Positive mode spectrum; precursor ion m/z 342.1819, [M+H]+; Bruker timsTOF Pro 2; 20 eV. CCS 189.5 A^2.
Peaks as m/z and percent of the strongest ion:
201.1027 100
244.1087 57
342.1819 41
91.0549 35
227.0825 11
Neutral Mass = 341.1739
Fragments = 244.1087 C13H14N3O2+; 227.0825 C13H11N2O2+; 201.1027 C12H13N2O+; 91.0549 C7H7+
Formula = C19H23N3O3
Rdbe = 10
Smiles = C(=O)(Nc1ccnc(OCc2ccccc2)c1)NC1(C)CCOCC1
